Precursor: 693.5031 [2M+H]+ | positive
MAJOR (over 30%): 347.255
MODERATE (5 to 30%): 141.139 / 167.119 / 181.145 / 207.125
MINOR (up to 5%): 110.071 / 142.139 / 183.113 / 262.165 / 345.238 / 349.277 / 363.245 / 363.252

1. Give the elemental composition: C18H30N6O
2. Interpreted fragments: 347.255 C18H31N6O+; 207.125 C10H15N4O+; 181.145 C9H17N4+; 167.119 C9H15N2O+; 141.139 C8H17N2+; 110.071 C5H8N3+
3. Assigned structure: CC(C)C(NC(=O)NC1CCN(CC2CC2)C1)c1nnc2n1CCC2
4. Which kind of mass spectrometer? Bruker timsTOF Pro 2
5. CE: 20/40/60 eV combined
6. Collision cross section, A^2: 259.9
